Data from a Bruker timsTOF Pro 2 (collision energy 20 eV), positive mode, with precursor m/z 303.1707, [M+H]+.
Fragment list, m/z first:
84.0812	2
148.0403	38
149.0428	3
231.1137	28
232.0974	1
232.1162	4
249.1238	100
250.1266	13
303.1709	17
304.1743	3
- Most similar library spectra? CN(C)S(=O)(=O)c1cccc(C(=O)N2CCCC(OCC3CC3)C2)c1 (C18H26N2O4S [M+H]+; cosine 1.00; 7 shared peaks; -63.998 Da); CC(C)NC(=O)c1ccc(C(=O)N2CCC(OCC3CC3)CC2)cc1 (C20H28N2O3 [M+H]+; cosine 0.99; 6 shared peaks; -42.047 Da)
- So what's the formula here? C17H22N2O3
- Assign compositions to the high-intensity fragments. 249.1238 C13H17N2O3+; 231.1137 C13H15N2O2+; 148.0403 C8H6NO2+
- Mass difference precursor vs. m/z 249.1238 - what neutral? C4H6
- Indicative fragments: 84.0812 = tetrahydropyridinium (piperidine type)
- Functional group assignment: amide, benzene ring, piperidine
- Structure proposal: NC(=O)c1cccc(C(=O)N2CCCC(OCC3CC3)C2)c1
